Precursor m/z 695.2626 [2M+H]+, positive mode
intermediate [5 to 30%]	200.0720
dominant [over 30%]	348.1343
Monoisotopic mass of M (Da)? 347.1270. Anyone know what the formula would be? C20H17N3O3. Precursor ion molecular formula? C40H35N6O6+. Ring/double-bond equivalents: 14. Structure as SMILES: c1(OC)ccc2cc(C(=O)Nc3ccc4c(c3)C(=O)NC4)c(C)nc2c1. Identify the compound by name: 7-methoxy-2-methyl-N-(3-oxo-2,3-dihydro-1H-isoindol-5-yl)quinoline-3-carboxamide. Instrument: Bruker timsTOF Pro 2. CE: 20/40/60 eV combined. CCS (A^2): 262.6.
